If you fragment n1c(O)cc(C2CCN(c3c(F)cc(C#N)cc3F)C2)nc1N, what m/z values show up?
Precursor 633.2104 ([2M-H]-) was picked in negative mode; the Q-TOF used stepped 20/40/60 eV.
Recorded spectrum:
316.102 (100, C15H12F2N5O-), 296.095 (3, C15H11FN5O-), 253.089 (6, C14H10FN4-), 175.031 (2), 150.067 (2, C7H8N3O-)
Collision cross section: 269.8
